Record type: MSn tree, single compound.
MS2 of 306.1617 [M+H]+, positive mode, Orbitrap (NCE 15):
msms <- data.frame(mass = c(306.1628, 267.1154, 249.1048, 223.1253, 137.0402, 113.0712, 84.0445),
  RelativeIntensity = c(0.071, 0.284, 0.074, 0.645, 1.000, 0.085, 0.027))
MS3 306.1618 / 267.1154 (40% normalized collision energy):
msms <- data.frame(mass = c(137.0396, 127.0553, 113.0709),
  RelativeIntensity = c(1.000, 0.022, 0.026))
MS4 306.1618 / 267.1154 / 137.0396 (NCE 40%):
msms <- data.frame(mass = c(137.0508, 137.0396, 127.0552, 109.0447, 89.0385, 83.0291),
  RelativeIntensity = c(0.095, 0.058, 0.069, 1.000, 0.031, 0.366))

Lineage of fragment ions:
C16H21FN3O2+, minus H7O2 gives C16H14FN3+
{"formula": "C16H20FN3O2", "smiles": "Cc1ccc(C(=O)N2CCN(C(=O)NC3CC3)CC2)cc1F"}
